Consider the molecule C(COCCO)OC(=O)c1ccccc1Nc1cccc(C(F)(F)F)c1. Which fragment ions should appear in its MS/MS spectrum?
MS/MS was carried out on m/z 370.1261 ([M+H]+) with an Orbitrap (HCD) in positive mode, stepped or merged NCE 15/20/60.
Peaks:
idx	MZ	norm. int.	Annotation
1	167.073	6	C12H9N+
2	195.068	8	C13H9NO+
3	196.055	3	C13H7FN+
4	216.062	7	C13H8F2N+
5	244.057	20	C14H8F2NO+
6	264.063	100	C14H9F3NO+
